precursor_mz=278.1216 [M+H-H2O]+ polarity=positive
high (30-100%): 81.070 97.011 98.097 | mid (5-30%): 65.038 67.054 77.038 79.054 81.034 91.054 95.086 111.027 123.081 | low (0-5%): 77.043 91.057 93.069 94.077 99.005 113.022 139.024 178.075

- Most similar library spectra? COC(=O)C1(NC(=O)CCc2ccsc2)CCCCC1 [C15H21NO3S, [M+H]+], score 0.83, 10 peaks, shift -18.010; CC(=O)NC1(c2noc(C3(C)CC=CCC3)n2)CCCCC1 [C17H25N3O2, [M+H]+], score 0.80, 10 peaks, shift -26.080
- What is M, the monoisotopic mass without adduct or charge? 295.1242
- What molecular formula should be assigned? C15H21NO3S
- Suggested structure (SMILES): c1cscc1CCC(=O)NC1(CC(=O)O)CCCCC1
- Instrument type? Bruker timsTOF Pro 2
- Collision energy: 60 eV
- CCS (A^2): 158.0
